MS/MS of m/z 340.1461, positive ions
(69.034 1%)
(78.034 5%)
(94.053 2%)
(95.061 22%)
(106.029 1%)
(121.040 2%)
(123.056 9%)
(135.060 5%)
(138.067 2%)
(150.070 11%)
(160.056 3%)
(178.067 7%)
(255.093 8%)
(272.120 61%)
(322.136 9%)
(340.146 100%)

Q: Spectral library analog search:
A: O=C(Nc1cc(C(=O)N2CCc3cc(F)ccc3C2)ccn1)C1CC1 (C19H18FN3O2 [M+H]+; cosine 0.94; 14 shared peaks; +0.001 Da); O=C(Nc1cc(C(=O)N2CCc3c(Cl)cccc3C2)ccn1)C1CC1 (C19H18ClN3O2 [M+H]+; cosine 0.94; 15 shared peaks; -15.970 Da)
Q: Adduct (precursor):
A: [M+H]+
Q: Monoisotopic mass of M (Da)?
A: 339.1383
Q: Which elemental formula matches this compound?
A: C19H18FN3O2
Q: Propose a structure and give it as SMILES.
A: O=C(Nc1cc(C(=O)N2CCc3c(F)cccc3C2)ccn1)C1CC1
Q: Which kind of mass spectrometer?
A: Bruker timsTOF Pro 2
Q: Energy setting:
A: 20/40/60 eV combined
Q: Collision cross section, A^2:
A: 188.1
